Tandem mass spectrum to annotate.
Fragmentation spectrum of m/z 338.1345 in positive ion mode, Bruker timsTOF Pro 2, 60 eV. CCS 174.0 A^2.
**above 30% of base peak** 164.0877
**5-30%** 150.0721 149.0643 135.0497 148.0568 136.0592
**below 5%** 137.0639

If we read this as [M+H]+, the neutral should be 338.1345 - 1.0073 = 337.1272 Da.
The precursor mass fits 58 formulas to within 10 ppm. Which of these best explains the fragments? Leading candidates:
C10H20ClN7O4 +2.1 ppm, 100%
C16H20FN3O2S +3.6 ppm, 100%
C8H16F5N7O2 -4.0 ppm, 100%
C16H15N7O2 -4.4 ppm, 100%
C16H20FN3O2S or C16H15N7O2? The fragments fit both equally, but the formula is C16H20FN3O2S (+3.6 ppm, RDBE 8).
Product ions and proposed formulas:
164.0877 C10H11FN+, loss of C6H10N2O2S
150.0721 C9H9FN+, loss of C7H12N2O2S
148.0568 C9H7FN+, loss of C7H14N2O2S
Q: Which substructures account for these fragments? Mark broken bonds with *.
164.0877 *N1CCCc2c(F)ccc(C)c21
150.0721 *c1ccc(F)c2c1N(*)CCC2
148.0568 *c1ccc(F)c2c1N(*)CCC2
Verdict: Cc1ccc(F)c2c1N(S(=O)(=O)c1cn(C(C)C)cn1)CCC2 (formula C16H20FN3O2S).
